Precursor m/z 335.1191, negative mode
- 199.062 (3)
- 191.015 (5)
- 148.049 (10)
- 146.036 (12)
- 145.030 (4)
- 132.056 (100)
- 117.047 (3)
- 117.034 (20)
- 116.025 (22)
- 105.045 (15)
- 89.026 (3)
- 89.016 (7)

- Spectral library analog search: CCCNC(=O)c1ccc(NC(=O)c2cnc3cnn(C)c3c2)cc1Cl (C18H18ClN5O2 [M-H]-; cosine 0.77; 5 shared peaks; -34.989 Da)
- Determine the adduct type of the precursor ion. [M-H]-
- Molecular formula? C15H20N4O3S
- Functional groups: amide; methoxy; pyridine; pyrazole
- Which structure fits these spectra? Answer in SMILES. COc1c(C(=O)NCC2(S(C)=O)CCC2)cnc2c1cnn2C
- Instrument: Bruker timsTOF Pro 2
- CE: 60 eV
- CCS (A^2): 181.5
